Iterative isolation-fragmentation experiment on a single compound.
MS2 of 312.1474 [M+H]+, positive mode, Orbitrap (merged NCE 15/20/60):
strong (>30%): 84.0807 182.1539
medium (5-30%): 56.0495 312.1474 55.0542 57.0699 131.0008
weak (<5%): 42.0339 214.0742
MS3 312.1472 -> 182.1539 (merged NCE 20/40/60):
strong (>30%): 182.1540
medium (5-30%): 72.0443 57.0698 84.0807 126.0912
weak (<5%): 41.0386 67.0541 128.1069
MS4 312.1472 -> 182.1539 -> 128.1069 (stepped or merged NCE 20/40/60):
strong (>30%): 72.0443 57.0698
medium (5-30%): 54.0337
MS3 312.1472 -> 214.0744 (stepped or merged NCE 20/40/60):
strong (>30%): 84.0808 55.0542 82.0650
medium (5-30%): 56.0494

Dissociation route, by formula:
C15H23ClN3O2+ -(C4H3ClN2O)-> C11H20NO+ -(C4H6)-> C7H14NO+
C15H23ClN3O2+ -(C6H10O)-> C9H13ClN3O+
- Write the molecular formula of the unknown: C15H22ClN3O2
- Give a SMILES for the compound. CC(C)(C)CC(=O)N1CCC(Oc2ncc(Cl)cn2)CC1
